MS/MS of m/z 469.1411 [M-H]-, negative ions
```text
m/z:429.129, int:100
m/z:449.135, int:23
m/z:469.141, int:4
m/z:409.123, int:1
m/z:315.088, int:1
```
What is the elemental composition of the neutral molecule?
C23H21F3N6S
Formula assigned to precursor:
C23H20F3N6S-
Structure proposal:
N#Cc1cc2cc(CN3CCC(Nc4ncnc5sc(CC(F)(F)F)cc45)CC3)ccc2[nH]1
Which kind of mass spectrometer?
Orbitrap ID-X
Which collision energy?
NCE 20
